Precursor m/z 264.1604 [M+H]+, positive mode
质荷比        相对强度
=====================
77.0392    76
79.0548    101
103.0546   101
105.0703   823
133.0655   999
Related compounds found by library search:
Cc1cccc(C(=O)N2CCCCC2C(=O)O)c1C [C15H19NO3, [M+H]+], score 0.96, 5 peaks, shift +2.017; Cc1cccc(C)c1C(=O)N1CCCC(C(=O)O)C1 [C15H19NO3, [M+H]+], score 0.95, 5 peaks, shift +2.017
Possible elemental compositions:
C12H22FNO4 (-0.6 ppm), C15H21NO3 (+3.7 ppm), C9H22N5O2P (+7.6 ppm), C12H25NO3S (-9.1 ppm), C8H18FN7O2 (+9.6 ppm); 9 CHNOPSFCl formulas within 10 ppm
Elemental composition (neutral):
C15H21NO3
Key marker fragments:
77.0392 = phenyl
Does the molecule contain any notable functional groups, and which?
amide; methoxy; benzene ring; morpholine
Annotated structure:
COCC1CN(C(=O)c2ccc(C)c(C)c2)CCO1
Name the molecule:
4-(3,4-dimethylbenzoyl)-2-(methoxymethyl)morpholine
Instrument:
Bruker timsTOF Pro 2
Energy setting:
40 eV
CCS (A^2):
161.2
